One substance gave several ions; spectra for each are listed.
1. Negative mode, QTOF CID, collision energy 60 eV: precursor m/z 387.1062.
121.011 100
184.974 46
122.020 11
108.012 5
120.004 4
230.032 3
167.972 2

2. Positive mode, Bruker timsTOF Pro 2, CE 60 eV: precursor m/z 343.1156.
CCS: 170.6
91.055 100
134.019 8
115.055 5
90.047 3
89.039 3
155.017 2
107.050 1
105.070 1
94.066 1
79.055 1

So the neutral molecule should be 342.1080 from 387.1062 as [M+HCOO]-; 342.1083 from 343.1156 as [M+H]+.
{"formula": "C15H22N2O3S2", "fragments": "from the [M+HCOO]- precursor, 184.974 C7H5O2S2-; 122.020 C7H6S-; 121.011 C7H5S-; 120.004 C7H4S-; 108.012 C2H6NO2S-", "smiles": "CC(SCc1cccc(S(=O)(=O)N(C)C)c1)C(=O)NC1CC1"}
